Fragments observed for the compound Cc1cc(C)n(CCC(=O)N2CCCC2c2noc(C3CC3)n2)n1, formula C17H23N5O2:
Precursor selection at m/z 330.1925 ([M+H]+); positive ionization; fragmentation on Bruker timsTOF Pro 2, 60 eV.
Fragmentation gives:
strong (>30%): 70.065 [C4H8N+] 97.076 [C5H9N2+]
medium (5-30%): 79.042 [C5H5N+] 109.076 [C6H9N2+]
weak (<5%): 80.049 [C5H6N+] 106.053 [C6H6N2+] 107.050 [C7H7O+] 107.060 [C6H7N2+] 108.068 [C6H8N2+] 134.049
CCS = 182.5
